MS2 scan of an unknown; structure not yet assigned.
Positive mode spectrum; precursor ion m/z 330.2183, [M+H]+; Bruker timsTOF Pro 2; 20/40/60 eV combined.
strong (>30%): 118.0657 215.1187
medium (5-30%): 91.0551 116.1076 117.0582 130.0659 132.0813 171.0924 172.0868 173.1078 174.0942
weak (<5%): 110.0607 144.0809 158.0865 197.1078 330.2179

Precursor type [M+H]+; M(neutral) = 330.2183 - 1.0073 = 329.2110 Da.
For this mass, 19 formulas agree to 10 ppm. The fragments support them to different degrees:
C10H29FN7O2P +1.8 ppm, 60%
C19H27N3O2 +2.1 ppm, 96%
C17H32NO3P -2.9 ppm, 59%
C12H24FN9O +6.8 ppm, 85%
Fragment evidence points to C19H27N3O2; deviation +2.1 ppm, 8 rings plus double bonds.
Can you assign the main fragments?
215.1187 C13H15N2O+, loss of C6H13NO
132.0813 C9H10N+, loss of C10H18N2O2
118.0657 C8H8N+, loss of C11H20N2O2
116.1076 C6H14NO+, loss of C13H14N2O
91.0551 C7H7+, loss of C12H21N3O2; benzyl/tropylium
Taken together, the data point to {1-[(2-{[(3,5-dimethyl-1,2-oxazol-4-yl)methyl]amino}phenyl)methyl]piperidin-4-yl}methanol (C19H27N3O2; Cc1noc(C)c1CNc1ccccc1CN1CCC(CO)CC1).
